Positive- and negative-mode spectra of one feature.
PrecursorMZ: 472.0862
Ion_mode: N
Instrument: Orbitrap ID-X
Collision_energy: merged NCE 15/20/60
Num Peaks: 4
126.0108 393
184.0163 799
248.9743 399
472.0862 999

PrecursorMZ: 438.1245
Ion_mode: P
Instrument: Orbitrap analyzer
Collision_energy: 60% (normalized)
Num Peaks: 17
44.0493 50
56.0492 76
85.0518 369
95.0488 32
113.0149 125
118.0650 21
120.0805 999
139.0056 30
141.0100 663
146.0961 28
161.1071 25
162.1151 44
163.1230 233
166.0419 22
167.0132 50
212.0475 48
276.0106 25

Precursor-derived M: 437.1168 from 472.0862 as [M+Cl]-, 437.1172 from 438.1245 as [M+H]+.
formula: C20H24ClN3O4S
fragments: from the [M+H]+ precursor, 163.1230 C10H15N2+, 141.0100 C7H6ClO+, 120.0805 C8H10N+, 113.0149 C6H6Cl+, 85.0518 C4H7NO+
smiles: O=S(=O)(CCNC(=O)COc1ccc(Cl)cc1)N1CCN(c2ccccc2)CC1
